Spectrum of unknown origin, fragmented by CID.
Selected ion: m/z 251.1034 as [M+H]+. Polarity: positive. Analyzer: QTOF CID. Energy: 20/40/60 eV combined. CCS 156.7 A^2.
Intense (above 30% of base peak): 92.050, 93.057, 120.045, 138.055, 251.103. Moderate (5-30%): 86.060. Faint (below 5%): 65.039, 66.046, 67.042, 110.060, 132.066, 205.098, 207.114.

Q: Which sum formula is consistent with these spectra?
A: C12H14N2O4
Q: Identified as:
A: 4-[2-(pyridin-3-yl)acetyl]morpholine-3-carboxylic acid
Q: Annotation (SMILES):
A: C1CN(C(=O)Cc2cccnc2)C(C(=O)O)CO1
